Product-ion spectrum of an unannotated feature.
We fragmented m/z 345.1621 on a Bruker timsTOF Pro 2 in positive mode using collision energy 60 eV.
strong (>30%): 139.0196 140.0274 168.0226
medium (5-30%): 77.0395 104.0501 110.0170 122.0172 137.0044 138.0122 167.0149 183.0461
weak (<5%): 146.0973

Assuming [M+H]+, subtracting the adduct gives 345.1621 - 1.0073 = 344.1548 Da for the neutral.
Mass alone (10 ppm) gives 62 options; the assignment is C19H21FN2O3, error +3.5 ppm, RDBE 10.
Fragment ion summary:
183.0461 C9H8FO3+, loss of C10H14N2
167.0149 C8H4FO3+, loss of C11H18N2
140.0274 C7H5FO2+, loss of C12H17N2O
139.0196 C7H4FO2+, loss of C12H18N2O
138.0122 C7H3FO2+, loss of C12H19N2O
137.0044 C7H2FO2+, loss of C12H20N2O
122.0172 C7H3FO+, loss of C12H19N2O2
110.0170 C6H3FO+, loss of C13H19N2O2
Substructure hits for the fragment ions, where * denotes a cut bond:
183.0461 *C(=O)c1c(F)ccc(OC)c1OC
In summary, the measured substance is COc1ccc(F)c(C(=O)NC2CCN(c3ccccc3)C2)c1OC, of composition C19H21FN2O3.
